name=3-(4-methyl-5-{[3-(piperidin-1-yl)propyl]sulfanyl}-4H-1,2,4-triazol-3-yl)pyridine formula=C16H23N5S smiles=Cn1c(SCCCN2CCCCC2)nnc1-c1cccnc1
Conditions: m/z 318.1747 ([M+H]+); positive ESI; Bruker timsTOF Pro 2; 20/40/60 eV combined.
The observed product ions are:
LARGE:
126.129 [C8H16N+] / 98.097 [C6H12N+] / 318.175 [C16H24N5S+]
MEDIUM:
233.086 [C11H13N4S+]
SMALL:
158.101 [C8H16NS+] / 105.045 / 132.056
CCS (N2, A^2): 178.0
